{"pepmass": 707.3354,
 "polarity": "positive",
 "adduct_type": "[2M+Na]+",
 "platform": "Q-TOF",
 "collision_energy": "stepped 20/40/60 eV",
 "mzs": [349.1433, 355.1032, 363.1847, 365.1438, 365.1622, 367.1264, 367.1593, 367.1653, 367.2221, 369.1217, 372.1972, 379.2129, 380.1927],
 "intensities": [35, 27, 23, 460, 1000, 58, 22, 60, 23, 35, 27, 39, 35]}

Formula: C15H26N4O3S
